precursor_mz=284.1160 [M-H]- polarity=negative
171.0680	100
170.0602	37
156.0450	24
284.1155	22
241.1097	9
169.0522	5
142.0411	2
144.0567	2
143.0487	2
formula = C14H15N5O2
smiles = c12[nH]cnc1cc(-c1noc(C(C)(C)C(N)=O)n1)cc2C
name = 2-methyl-2-[3-(7-methyl-1H-1,3-benzodiazol-5-yl)-1,2,4-oxadiazol-5-yl]propanamide
instrument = Bruker timsTOF Pro 2
collision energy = stepped 20/40/60 eV
